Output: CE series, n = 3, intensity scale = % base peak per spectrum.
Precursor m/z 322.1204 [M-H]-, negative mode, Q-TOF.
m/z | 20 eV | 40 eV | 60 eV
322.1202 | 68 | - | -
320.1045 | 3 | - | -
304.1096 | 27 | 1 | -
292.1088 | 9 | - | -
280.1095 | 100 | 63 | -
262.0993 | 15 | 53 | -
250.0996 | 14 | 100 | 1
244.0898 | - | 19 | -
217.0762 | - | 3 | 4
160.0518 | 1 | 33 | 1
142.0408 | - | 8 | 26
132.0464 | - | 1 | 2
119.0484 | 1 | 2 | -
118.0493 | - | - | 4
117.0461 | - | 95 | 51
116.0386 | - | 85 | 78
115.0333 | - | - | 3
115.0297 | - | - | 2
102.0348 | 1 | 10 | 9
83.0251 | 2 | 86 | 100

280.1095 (C16H14N3O2-) is most intense at low collision energy but is overtaken by 83.0251 (C3H3N2O-) at high collision energy.
fragments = 304.1096 C18H14N3O2-; 280.1095 C16H14N3O2-; 262.0993 C16H12N3O-; 250.0996 C15H12N3O-; 244.0898 C16H10N3-; 160.0518 C8H6N3O-; 142.0408 C8H4N3-; 117.0461 C7H5N2-
formula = C18H17N3O3
name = N-{[2-(hydroxymethyl)phenyl]methyl}-3-(5-methyl-1,2,4-oxadiazol-3-yl)benzamide
smiles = Cc1nc(-c2cccc(C(=O)NCc3ccccc3CO)c2)no1
